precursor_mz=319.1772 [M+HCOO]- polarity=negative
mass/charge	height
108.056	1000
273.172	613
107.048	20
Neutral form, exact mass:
274.1794
Neutral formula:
C15H22N4O
Formula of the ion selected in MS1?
C16H23N4O3-
Which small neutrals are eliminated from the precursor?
CH2O2 (formic acid from the adduct) to 273.172
Write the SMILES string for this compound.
O=C(NCCn1cnnc1C1CC1)C1CC12CCCC2
Instrument:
Bruker timsTOF Pro 2
CE:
20/40/60 eV combined
Collision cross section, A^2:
180.0
